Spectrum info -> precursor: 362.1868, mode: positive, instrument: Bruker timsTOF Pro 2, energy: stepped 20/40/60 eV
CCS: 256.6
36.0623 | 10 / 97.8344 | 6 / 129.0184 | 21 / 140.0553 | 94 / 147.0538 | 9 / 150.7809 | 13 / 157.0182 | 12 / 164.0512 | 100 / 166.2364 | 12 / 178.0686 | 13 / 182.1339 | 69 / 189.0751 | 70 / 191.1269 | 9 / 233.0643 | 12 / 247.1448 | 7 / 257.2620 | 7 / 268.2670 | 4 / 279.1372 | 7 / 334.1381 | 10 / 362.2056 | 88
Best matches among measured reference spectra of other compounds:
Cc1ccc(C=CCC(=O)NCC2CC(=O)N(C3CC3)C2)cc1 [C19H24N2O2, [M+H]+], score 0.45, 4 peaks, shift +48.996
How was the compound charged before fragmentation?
[M+H]+
Which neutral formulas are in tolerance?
C19H24FN3O3 (-1.8 ppm), C11H25F2N5O6 (+6.2 ppm), C18H29ClFNO3 (-6.9 ppm), C12H27N9S2 (-9.9 ppm); 59 CHNOPSFCl formulas within 10 ppm
Determine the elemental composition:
C19H24FN3O3
Q: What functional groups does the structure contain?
amide; lactam; benzene ring; piperidine; aryl fluoride
Annotation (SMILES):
CC(=O)N1CCCCC1C(=O)NC1CCCN(c2ccccc2F)C1=O
